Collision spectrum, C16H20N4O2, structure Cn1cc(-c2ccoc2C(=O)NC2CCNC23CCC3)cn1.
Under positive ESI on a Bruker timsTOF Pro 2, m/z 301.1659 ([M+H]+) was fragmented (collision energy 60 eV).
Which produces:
78.035 59 "C5H4N+"
82.066 153 "C5H8N+"
110.097 104 "C7H12N+"
119.061 999 "C7H7N2+"
134.024 276 "C7H4NO2+"
147.056 56 "C8H7N2O+"
160.027 175 "C8H4N2O2+"
175.051 409 "C9H7N2O2+"
